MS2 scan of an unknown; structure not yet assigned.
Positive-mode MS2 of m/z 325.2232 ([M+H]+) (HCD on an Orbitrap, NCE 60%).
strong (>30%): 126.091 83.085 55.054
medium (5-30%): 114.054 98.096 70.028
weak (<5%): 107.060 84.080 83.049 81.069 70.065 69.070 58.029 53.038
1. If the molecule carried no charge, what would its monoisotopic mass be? 324.2161
2. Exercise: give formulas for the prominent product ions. 126.091 C7H12NO+; 114.054 C5H8NO2+; 98.096 C6H12N+; 83.085 C6H11+; 55.054 C4H7+
3. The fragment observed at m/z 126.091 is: C7H12NO+
4. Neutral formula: C16H28N4O3
5. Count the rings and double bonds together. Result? 5
6. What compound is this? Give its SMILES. O=C(N1CCCCCC1)N1CCN(C(=O)N2CCOCC2)CC1
